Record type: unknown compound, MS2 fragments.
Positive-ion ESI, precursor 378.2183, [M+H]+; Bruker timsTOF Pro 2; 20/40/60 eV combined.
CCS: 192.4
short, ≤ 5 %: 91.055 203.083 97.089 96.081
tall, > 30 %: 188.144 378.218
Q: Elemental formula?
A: C23H27N3O2
Q: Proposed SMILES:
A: CCn1c(CN2CCCC(Cc3ccccc3)C2)nc2cc(C(=O)O)ccc21
